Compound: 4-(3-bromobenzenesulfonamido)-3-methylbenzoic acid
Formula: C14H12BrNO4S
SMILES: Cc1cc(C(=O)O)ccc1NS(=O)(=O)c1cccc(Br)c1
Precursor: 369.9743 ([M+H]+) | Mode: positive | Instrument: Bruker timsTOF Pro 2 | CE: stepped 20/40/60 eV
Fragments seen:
+++ > 30 %: 106.066 [C7H8N+]	150.056 [C8H8NO2+]	369.975 [C14H13BrNO4S+]
++ 5–30 %: 77.039 [C6H5+]	104.050 [C7H6N+]	105.058 [C7H7N+]	122.061 [C7H8NO+]
+ ≤ 5 %: 78.034	94.065 [C6H8N+]	94.068	95.049 [C6H7O+]	134.059 [C8H8NO+]	149.040	225.074
Collision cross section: 179.9
